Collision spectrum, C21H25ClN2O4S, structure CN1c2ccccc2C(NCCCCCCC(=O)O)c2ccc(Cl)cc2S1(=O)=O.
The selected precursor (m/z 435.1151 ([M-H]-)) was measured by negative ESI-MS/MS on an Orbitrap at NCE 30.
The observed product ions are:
97.065;2 <C6H9O->
124.076;7 <C7H10NO->
125.060;3 <C7H9O2->
131.061;7 <C8H7N2->
133.076;2 <C8H9N2->
140.071;10
142.087;27 <C7H12NO2->
144.102;10 <C7H14NO2->
215.154;3 <C14H19N2->
226.042;15 <C14H9ClN->
230.073;4 <C14H13ClN->
243.068;3 <C14H12ClN2->
245.084;4 <C14H14ClN2->
335.176;3 <C21H23N2O2->
371.152;100 <C21H24ClN2O2->
435.114;2 <C21H24ClN2O4S->
